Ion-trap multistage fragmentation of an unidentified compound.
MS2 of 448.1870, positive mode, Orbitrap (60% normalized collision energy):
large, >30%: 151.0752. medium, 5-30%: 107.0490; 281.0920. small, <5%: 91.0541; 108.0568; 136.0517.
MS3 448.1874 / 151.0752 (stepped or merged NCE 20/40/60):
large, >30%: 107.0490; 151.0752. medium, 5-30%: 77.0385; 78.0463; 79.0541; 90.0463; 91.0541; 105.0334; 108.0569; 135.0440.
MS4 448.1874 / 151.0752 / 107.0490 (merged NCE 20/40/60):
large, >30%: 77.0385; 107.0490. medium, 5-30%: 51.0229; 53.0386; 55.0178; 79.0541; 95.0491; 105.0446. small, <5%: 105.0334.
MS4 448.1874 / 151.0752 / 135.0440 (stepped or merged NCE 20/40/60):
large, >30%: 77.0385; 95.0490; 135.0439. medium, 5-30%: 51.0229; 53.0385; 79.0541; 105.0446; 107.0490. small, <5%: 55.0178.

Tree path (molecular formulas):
C25H26N3O5+, minus C16H15N3O3 gives C9H11O2+, minus C2H4O gives C7H7O+
C25H26N3O5+, minus C16H15N3O3 gives C9H11O2+, minus CH4 gives C8H7O2+
{"adduct": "[M+H]+", "formula": "C25H25N3O5", "smiles": "CCN1C(=O)c2cc(NC(=O)NCc3ccc(OC)c(OC)c3)ccc2Oc2ccccc21"}
